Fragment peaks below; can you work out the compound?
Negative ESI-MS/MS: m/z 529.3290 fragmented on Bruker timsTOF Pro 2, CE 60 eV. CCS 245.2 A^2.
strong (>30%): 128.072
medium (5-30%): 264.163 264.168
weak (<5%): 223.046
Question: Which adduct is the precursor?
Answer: [2M-H]-
Question: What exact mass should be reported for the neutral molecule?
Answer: 265.1678
Question: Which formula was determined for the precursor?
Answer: C30H45N2O6-
Question: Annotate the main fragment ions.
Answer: 264.163 C15H22NO3-; 128.072 C6H10NO2-
Question: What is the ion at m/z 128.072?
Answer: C6H10NO2-
Question: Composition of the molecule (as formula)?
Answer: C15H23NO3
Question: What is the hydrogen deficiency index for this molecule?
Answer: 5
Question: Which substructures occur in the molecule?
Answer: carboxylic acid, amide, piperidine
Question: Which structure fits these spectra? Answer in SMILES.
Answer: CC1CCC(=CC(=O)N2CCC(C(=O)O)CC2)CC1
Question: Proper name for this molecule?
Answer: 1-[2-(4-methylcyclohexylidene)acetyl]piperidine-4-carboxylic acid
